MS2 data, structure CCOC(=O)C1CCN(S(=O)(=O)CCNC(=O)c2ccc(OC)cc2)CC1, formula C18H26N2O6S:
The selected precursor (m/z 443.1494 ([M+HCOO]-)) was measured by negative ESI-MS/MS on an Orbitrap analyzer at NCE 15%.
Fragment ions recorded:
          mz    Rel. Int.          ion
--------------------------------------
      44.998         1.00        CHO2-
     150.055         0.08
     220.064         0.29   C8H14NO4S-
     397.143         0.95 C18H25N2O6S-
